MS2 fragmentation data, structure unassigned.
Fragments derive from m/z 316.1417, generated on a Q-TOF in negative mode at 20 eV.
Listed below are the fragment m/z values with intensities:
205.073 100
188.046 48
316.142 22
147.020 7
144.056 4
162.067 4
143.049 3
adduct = [M-H]-
formula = C15H19N5O3
smiles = Cc1nn(CC(=O)NC(=O)NC2CCCC2)c(=O)c(C#N)c1C
